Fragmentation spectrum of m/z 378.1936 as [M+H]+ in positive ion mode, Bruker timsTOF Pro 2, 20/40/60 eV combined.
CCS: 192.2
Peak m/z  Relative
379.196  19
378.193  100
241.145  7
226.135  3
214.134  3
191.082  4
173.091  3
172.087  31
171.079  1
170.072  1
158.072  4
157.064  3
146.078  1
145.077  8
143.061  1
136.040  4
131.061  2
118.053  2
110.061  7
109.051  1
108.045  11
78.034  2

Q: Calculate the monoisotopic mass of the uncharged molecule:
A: 377.1852
Q: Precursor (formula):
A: C21H24N5O2+
Q: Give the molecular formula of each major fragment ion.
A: 172.087 C10H10N3+; 145.077 C9H9N2+; 108.045 C6H6NO+
Q: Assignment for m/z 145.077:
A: C9H9N2+
Q: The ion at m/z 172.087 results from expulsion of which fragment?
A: C11H14N2O2
Q: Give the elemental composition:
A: C21H23N5O2
Q: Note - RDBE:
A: 13
Q: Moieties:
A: amide; pyridine; pyrazole
Q: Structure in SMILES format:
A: Cn1c(C(=O)N2Cc3cnn(-c4ccccn4)c3CC(C)(C)C2)cccc1=O
